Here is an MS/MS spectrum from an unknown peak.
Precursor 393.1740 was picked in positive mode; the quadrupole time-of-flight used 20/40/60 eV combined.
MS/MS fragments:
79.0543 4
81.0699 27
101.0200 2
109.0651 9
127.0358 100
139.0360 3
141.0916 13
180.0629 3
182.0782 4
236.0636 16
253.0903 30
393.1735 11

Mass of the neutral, [M+H]+ basis: 393.1740 - 1.0073 = 392.1667 Da
Of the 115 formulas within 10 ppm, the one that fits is C19H22F2N4O3 (+1.9 ppm, RDBE 10).
Reading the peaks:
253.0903 C11H11F2N4O+, loss of C8H12O2
236.0636 C11H8F2N3O+, loss of C8H15NO2
141.0916 C8H13O2+, loss of C11H10F2N4O
127.0358 C7H5F2+, loss of C12H18N4O3
109.0651 C7H9O+, loss of C12H14F2N4O2
81.0699 C6H9+, loss of C13H14F2N4O3
79.0543 C6H7+, loss of C13H16F2N4O3
Which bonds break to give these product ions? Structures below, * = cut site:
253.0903 *NC(=O)c1nnn(Cc2ccc(F)cc2F)c1C
236.0636 *C(=O)c1nnn(Cc2ccc(F)cc2F)c1C
141.0916 *C1CCC(C(=O)OC)CC1
127.0358 *Cc1ccc(F)cc1F
Record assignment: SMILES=COC(=O)C1CCC(NC(=O)c2nnn(Cc3ccc(F)cc3F)c2C)CC1; formula=C19H22F2N4O3
